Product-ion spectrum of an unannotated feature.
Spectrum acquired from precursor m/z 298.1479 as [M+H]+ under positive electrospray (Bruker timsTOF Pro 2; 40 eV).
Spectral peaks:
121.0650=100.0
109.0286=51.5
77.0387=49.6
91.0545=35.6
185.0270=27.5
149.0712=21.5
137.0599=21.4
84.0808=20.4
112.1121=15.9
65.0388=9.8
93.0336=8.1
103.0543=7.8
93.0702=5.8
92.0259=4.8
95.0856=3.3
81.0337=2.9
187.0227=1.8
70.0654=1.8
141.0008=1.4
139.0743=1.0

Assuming [M+H]+, what neutral mass results? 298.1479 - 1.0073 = 297.1406 Da.
Only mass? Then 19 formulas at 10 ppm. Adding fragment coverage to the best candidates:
C15H21ClFN3 -0.6 ppm, 45%
C13H17F2N5O +1.7 ppm, 81%
C15H23NO3S +2.6 ppm, 94%
C16H16FN5 +5.6 ppm, 38%
C13H20FN5S -5.8 ppm, 38%
C15H23NO3S was retained as the molecular formula: +2.6 ppm, RDBE 5, best fragment agreement.
MS2 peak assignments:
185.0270 C8H9O3S+, loss of C7H15N
121.0650 C8H9O+, loss of C7H15NO2S
112.1121 C7H14N+, loss of C8H10O3S
91.0545 C7H7+, loss of C8H17NO3S
84.0808 C5H10N+, loss of C10H14O3S; tetrahydropyridinium (piperidine type)
77.0387 C6H5+, loss of C9H19NO3S; phenyl
65.0388 C5H5+, loss of C10H19NO3S
Cleavage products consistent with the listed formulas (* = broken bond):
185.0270 *S(=O)(=O)c1ccc(OCC)cc1
121.0650 *c1ccc(OCC)cc1
112.1121 *N1CCCCC1CC
84.0808 *C1CCCCN1*
We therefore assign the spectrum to CCOc1ccc(S(=O)(=O)N2CCCCC2CC)cc1, a compound of formula C15H23NO3S.
